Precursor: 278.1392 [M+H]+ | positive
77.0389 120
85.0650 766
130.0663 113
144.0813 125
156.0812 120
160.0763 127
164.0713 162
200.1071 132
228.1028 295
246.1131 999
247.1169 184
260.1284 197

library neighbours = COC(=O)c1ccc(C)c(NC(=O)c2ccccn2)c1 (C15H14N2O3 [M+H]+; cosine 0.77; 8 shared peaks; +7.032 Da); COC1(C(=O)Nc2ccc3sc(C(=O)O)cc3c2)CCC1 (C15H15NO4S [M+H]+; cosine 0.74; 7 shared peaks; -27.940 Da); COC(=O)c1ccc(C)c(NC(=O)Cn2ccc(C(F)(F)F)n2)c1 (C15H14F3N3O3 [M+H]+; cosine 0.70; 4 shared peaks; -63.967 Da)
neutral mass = 277.1314
formula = C15H19NO4
diagnostic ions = 77.0389 = phenyl
rdbe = 7
groups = carboxylic acid; amide; methoxy; benzene ring
smiles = COC1(C(=O)Nc2cc(C(=O)O)c(C)cc2C)CCC1
instrument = Bruker timsTOF Pro 2
collision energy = 20/40/60 eV combined
ccs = 166.7
